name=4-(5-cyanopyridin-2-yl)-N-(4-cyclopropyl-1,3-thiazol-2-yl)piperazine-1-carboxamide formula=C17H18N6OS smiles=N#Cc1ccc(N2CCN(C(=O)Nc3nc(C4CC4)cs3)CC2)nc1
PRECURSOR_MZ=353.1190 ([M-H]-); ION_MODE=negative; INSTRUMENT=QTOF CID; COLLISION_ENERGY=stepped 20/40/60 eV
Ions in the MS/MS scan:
strong (>30%): 353.1188 187.0992
medium (5-30%): 139.0333 131.0484 118.0408
weak (<5%): 132.0560 91.0294
CCS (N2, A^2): 206.7
